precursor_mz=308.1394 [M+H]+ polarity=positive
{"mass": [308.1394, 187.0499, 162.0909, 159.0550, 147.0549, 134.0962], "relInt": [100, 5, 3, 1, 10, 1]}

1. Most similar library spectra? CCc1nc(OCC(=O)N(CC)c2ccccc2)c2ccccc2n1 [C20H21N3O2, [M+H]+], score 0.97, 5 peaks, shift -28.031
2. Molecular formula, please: C18H17N3O2
3. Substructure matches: amide; benzene ring; pyrimidine
4. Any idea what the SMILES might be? c1c(C)cc(NC(=O)Cn2cnc3ccccc3c2=O)cc1C
5. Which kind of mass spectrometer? Orbitrap ID-X
6. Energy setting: 20% (normalized)
